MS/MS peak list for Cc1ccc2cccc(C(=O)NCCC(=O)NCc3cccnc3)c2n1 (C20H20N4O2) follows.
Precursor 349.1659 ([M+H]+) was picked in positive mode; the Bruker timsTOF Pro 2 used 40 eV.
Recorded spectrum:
n,m/z,I(rel)
1,92.0499,2
2,115.0547,5
3,142.0657,14
4,163.0874,3
5,169.0770,3
6,170.0606,100
7,199.0872,2
